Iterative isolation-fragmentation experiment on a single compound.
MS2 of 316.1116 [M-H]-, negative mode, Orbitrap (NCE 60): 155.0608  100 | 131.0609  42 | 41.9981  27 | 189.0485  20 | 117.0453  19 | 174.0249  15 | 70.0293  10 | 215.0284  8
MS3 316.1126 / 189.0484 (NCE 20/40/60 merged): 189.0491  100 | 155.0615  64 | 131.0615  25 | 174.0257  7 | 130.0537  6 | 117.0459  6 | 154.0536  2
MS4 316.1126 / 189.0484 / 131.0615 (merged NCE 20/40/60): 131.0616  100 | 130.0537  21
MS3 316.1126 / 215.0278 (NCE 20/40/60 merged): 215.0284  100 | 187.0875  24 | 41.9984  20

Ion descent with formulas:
C16H18N3O2S-, minus C6H9NO2 gives C10H9N2S-, minus C2H2S gives C8H7N2-
C16H18N3O2S-, minus C5H11NO gives C11H7N2OS-
What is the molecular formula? C16H19N3O2S. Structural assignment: Cc1ccc(-c2ncccc2NC(=O)N2CCCC2CO)s1.
